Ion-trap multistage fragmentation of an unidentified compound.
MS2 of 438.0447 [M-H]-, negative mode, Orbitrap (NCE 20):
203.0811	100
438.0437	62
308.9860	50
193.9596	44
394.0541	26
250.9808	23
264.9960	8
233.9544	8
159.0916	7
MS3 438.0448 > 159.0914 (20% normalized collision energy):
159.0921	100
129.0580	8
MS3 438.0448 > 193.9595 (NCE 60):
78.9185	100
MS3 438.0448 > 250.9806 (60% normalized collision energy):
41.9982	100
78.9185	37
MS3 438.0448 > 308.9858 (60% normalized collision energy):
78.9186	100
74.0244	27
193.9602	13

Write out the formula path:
C21H17BrN3O3- -(C11H9NO2)-> C10H8BrN2O-
C21H17BrN3O3- -(C9H7N)-> C12H10BrN2O3-
Molecular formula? C21H18BrN3O3
Deduced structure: O=C(Cn1ccc2c(Br)cccc21)NC(Cc1c[nH]c2ccccc12)C(=O)O
